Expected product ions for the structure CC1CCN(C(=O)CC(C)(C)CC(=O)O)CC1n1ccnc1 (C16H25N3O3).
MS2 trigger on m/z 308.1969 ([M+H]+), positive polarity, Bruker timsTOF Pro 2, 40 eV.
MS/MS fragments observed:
S [> 30 %]:
98.097
M [5–30 %]:
97.067	115.077	143.071	194.154
W [≤ 5 %]:
69.071	73.065	140.108	222.151
